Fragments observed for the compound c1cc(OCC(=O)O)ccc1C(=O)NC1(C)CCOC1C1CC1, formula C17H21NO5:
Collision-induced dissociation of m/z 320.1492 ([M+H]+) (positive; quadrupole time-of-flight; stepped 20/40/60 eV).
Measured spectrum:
LARGE: 179.0350 [C9H7O4+]; 320.1504 [C17H22NO5+]; 121.0296 [C7H5O2+]. MEDIUM: 125.0971 [C8H13O+]; 196.0616 [C9H10NO4+]; 93.0345 [C6H5O+]; 124.1131 [C8H14N+]. SMALL: 91.0554 [C7H7+]; 81.0709 [C6H9+]; 107.0863 [C8H11+]; 290.1393 [C16H20NO4+]; 302.1385 [C17H20NO4+]; 77.0399 [C6H5+]; 178.0507 [C9H8NO3+]; 79.0552 [C6H7+].
